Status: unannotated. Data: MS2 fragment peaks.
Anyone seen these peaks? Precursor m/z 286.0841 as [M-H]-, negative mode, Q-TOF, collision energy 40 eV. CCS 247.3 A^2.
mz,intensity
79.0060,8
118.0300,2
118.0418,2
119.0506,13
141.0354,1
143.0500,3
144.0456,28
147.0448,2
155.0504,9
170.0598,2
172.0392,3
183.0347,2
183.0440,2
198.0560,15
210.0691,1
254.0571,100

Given [M-H]-, one obtains M = 286.0841 + 1.0073 = 287.0914 Da.
Within 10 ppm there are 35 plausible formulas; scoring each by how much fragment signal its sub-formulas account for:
C14H13N3O4 +2.7 ppm, 100%
C9H14ClN7O2 +5.7 ppm, 99%
C12H10FN7O -6.0 ppm, 100%
C8H14N7O3P +6.3 ppm, 100%
C14H13F4NO -6.8 ppm, 99%
Rather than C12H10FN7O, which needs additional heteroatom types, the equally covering C14H13N3O4 is selected (+2.7 ppm, RDBE 10).
Diagnostic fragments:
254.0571 C13H8N3O3-, loss of methanol (CH4O)
144.0456 C9H6NO-, loss of C5H6N2O3
119.0506 C8H7O-, loss of C6H5N3O3
79.0060 C4HNO-, loss of C10H11N2O3
Likely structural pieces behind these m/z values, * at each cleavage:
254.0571 *C(=O)c1n[nH]cc1NC(=O)c1ccc2c(c1)CCO2
119.0506 *c1ccc2c(c1)CCO2
Annotated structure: methyl 4-(2,3-dihydro-1-benzofuran-5-amido)-1H-pyrazole-3-carboxylate (C14H13N3O4), COC(=O)c1n[nH]cc1NC(=O)c1ccc2c(c1)CCO2
